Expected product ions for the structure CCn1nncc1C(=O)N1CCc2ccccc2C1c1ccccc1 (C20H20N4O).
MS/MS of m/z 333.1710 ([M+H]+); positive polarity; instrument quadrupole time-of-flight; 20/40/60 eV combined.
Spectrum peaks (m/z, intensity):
30-100%: 333.1718. 5-30%: 91.0547, 115.0547, 130.0657, 132.0812, 178.0782, 193.1010, 208.1127. 0-5%: 96.0197, 103.0546, 117.0596, 118.0655, 153.0769, 157.0767, 165.0704, 166.0775, 191.0858, 206.0974, 217.0926.
